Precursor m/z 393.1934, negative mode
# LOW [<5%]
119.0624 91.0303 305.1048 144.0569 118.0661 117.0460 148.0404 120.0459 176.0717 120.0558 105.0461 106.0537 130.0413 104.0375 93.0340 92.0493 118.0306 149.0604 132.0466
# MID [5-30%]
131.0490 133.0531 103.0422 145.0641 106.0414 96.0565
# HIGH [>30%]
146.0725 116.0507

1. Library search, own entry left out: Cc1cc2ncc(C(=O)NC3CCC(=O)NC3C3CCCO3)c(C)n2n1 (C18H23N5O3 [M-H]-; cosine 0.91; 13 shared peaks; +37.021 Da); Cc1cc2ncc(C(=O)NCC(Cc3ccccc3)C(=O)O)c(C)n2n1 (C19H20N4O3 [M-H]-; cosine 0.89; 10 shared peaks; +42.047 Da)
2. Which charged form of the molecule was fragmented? [M-H]-
3. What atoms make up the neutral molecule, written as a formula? C22H26N4O3
4. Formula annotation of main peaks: 305.1048 C17H13N4O2-, 146.0725 C8H8N3-, 145.0641 C10H9O-, 144.0569 C8H6N3-, 131.0490 C9H7O-
5. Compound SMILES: Cc1cc2ncc(C(=O)NC(c3ccc4c(c3)OCCCO4)C(C)C)c(C)n2n1
6. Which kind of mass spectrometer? Bruker timsTOF Pro 2
7. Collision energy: 60 eV
8. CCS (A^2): 207.0
